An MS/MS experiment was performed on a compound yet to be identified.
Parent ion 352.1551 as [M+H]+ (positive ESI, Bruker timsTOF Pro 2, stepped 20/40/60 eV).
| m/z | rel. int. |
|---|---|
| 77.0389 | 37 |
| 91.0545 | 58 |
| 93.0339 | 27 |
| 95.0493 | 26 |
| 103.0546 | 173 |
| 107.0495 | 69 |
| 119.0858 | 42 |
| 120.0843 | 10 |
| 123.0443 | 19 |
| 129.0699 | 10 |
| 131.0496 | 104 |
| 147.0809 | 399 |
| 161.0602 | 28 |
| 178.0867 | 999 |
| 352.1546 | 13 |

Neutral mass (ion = [M+H]+): 352.1551 - 1.0073 = 351.1478 Da.
10 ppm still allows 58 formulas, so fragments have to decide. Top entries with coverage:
C14H21N7O2S +0.2 ppm, 100%
C18H22FNO5 -1.1 ppm, 99%
C21H21NO4 +2.2 ppm, 99%
C16H22ClN5O2 +4.6 ppm, 99%
Tied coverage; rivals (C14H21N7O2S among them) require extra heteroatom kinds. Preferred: C21H21NO4, +2.2 ppm, RDBE 12.
Annotated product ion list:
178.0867 C10H12NO2+, loss of C11H10O2
147.0809 C10H11O+, loss of C11H11NO3
131.0496 C9H7O+, loss of C12H15NO3
107.0495 C7H7O+, loss of C14H15NO3
103.0546 C8H7+, loss of C13H15NO4
Which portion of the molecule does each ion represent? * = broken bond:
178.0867 *NC1(c2ccc3c(c2)OCO3)CC1
147.0809 *C1CCCc2c(O)cccc21
107.0495 *Cc1c(*)cccc1O
Output: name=N-[1-(1,3-dioxaindan-5-yl)cyclopropyl]-5-hydroxy-1,2,3,4-tetrahydronaphthalene-1-carboxamide; formula=C21H21NO4; smiles=O=C(NC1(c2ccc3c(c2)OCO3)CC1)C1CCCc2c(O)cccc21
The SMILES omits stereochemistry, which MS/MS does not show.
